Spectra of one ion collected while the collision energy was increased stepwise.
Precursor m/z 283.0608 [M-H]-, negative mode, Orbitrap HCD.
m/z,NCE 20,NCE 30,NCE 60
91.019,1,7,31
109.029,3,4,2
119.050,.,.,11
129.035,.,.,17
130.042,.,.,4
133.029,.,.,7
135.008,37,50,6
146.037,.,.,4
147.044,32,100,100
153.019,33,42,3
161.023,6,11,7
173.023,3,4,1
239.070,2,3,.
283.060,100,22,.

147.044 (C9H7O2-) becomes the base peak at high energy, while 283.060 (C16H11O5-) holds that role at low energy.
{"formula": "C16H12O5", "name": "Sappanone a", "smiles": "O=C1C(=Cc2ccc(O)c(O)c2)COc2cc(O)ccc21"}
